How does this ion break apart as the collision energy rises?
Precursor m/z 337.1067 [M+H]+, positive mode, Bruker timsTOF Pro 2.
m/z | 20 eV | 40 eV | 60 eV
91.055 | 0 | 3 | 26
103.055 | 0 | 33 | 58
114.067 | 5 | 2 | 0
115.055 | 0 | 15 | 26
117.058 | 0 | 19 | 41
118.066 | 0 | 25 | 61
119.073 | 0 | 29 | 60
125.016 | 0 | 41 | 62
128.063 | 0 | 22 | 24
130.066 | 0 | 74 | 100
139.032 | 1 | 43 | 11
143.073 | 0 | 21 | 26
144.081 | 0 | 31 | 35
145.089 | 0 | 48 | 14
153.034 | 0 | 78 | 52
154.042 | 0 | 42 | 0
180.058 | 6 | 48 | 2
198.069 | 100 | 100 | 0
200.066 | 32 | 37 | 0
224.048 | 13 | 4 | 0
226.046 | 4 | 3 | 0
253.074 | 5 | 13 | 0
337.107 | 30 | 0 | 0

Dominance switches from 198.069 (C10H13ClNO+) to 130.066 (C9H8N+) across the collision energy range.
Fragments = 253.074 C12H14ClN2O2+, 224.048 C11H11ClNO2+, 198.069 C10H13ClNO+, 180.058 C10H11ClN+, 154.042 C8H9ClN+, 145.089 C10H11N+, 144.081 C10H10N+, 143.073 C10H9N+
Formula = C15H17ClN4O3
Smiles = c1(CNC(=O)N2CCOC(c3ccc(Cl)cc3)C2)nonc1C
Name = 2-(4-chlorophenyl)-N-[(4-methyl-1,2,5-oxadiazol-3-yl)methyl]morpholine-4-carboxamide
